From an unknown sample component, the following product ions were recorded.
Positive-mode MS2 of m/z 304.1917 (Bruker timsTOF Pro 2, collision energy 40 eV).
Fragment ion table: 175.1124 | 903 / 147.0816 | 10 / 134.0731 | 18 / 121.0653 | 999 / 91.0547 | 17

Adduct [M+H]+ -> M = 304.1917 - 1.0073 = 303.1844 Da
Of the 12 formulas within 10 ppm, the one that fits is C18H25NO3 (+3.2 ppm, RDBE 7).
Explained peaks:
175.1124 C12H15O+, loss of C6H11NO2
121.0653 C8H9O+, loss of C10H17NO2
Interpreted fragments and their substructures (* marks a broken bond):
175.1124 *C1(c2ccc(OC)cc2)CCCC1
Answer: C18H25NO3, c1(OC)ccc(C2(C(=O)NCC3CCCO3)CCCC2)cc1
